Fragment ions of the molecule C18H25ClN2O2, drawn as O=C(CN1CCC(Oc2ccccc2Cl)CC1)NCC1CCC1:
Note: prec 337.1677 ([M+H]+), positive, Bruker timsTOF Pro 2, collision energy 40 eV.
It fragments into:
strong (>30%): 224.0843 [C12H15ClNO+]
medium (5-30%): 96.0814 [C6H10N+] 97.0889 [C6H11N+]
weak (<5%): 98.0971 [C6H12N+] 181.0426 [C10H10ClO+] 141.0107 [C7H6ClO+] 146.0731
Collision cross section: 188.1
